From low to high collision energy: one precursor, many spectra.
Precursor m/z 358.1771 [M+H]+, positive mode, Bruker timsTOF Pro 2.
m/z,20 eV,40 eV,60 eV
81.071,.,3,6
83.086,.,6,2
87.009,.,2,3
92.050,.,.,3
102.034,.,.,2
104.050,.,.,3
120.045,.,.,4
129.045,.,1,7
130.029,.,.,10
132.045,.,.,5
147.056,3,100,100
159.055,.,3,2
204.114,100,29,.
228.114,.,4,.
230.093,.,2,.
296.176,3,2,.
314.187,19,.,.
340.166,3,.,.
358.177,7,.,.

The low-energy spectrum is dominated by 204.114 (C11H14N3O+), the high-energy spectrum by 147.056 (C8H7N2O+).
Q: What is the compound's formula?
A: C19H23N3O4
Q: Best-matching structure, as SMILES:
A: CCN(Cc1nc2ccccc2c(=O)[nH]1)C(=O)C(C(=O)O)C1CCCC1
